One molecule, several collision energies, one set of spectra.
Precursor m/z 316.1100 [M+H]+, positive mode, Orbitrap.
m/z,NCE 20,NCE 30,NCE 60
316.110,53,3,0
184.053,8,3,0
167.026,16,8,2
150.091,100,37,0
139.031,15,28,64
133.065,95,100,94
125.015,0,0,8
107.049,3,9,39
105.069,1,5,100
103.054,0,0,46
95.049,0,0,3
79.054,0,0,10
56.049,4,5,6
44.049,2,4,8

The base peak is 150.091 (C9H12NO+) when the collision energy is low and 105.069 (C8H9+) when it is high.
What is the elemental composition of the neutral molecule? C18H18ClNO2
Proposed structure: O=C(CCc1cccc(Cl)c1)NCC1COc2ccccc21
